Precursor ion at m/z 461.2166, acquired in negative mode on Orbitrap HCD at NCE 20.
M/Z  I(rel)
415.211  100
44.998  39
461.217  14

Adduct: [M+HCOO]-. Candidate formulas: C16H35F2N4O2PS (-0.6 ppm), C18H37ClO8 (+1.7 ppm), C22H34F2O3S (-3.1 ppm), C24H32O6 (-3.6 ppm); 49 CHNOPSFCl formulas within 5 ppm. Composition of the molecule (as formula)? C24H32O6. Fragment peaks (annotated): 415.211 C24H31O6-. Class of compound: Lipids and lipid-like molecules > Steroids and steroid derivatives > Steroid lactones. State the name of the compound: Arenobufagin. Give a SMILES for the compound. CC12CCC(O)CC1CCC1C2C(O)C(=O)C2(C)C(c3ccc(=O)oc3)CCC12O. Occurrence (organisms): Bufotes viridis, Bufo gargarizans, Bufo bufo, Rhinella marina and 2 more.
